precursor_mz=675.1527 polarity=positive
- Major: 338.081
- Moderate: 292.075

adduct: [2M+H]+
formula: C14H15N3O5S
instrument: Bruker timsTOF Pro 2
collision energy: 20 eV
ccs: 237.9
